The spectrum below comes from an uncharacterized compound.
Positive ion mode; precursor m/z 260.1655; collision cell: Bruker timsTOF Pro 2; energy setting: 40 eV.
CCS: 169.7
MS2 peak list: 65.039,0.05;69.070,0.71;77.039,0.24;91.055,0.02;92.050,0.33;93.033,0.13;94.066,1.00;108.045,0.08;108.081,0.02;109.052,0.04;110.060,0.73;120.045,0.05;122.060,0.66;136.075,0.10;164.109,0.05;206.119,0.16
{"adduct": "[M+H]+", "diagnostic_ions": "77.039 = phenyl", "formula": "C16H21NO2", "rdbe": "7", "smiles": "O=C(Nc1ccc(OCC2CC2)cc1)C1CCCC1", "name": "N-[4-(cyclopropylmethoxy)phenyl]cyclopentanecarboxamide"}
